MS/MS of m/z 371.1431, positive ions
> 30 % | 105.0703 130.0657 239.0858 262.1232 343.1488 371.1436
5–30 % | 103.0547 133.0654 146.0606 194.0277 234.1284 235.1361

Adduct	[M+H]+
Neutral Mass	370.1351
Formula	C20H22N2O3S
Smiles	c12ccccc1C(C(=O)N1CCc3c(cccc3S(=O)(=O)N(C)C)C1)C2
Instrument	Bruker timsTOF Pro 2
Collision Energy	stepped 20/40/60 eV
Ccs	189.0
